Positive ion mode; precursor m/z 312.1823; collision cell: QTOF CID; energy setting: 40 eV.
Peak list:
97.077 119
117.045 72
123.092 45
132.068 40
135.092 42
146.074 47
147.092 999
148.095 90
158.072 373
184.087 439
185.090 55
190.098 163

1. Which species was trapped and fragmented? [M+H]+
2. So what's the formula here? C17H21N5O
3. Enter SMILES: COC1CC(c2nc(C)c(C)[nH]2)N(c2ccc(C#N)c(C)n2)C1
